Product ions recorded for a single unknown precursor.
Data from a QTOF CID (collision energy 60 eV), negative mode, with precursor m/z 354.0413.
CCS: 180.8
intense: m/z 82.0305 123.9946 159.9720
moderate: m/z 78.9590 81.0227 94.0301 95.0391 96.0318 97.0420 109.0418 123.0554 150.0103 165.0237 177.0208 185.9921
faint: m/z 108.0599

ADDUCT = [M-H]-
FORMULA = C15H15Cl2N3O3
NAME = 2-{[4-(2,4-dichlorophenyl)piperazin-1-yl]methyl}-1,3-oxazole-4-carboxylic acid
SMILES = O=C(O)c1coc(CN2CCN(c3ccc(Cl)cc3Cl)CC2)n1
